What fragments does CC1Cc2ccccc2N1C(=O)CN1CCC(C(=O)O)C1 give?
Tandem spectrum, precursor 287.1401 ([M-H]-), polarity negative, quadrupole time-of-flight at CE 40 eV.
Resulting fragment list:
strong (>30%): 126.056 [C6H8NO2-] 130.065 [C9H8N-] 132.082 [C9H10N-]
medium (5-30%): 116.052 [C8H6N-] 158.059 [C10H8NO-]
Collision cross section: 180.4
